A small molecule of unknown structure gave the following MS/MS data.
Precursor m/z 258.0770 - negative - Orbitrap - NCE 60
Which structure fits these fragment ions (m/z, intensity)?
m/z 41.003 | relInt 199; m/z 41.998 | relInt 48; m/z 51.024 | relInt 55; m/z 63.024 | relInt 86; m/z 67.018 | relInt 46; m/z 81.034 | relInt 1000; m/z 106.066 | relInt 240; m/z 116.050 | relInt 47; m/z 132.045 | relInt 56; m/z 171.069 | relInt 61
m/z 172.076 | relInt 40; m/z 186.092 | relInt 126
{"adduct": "[M-H]-", "neutral_mass": "259.0845", "precursor_ion": "C14H12NO4-", "fragments": "186.092 C12H12NO-, 106.066 C7H8N-, 81.034 C5H5O-", "formula": "C14H13NO4", "smiles": "Cc1cccc(C(=O)O)c1NC(=O)c1ccoc1C", "name": "3-methyl-2-(2-methylfuran-3-amido)benzoic acid"}
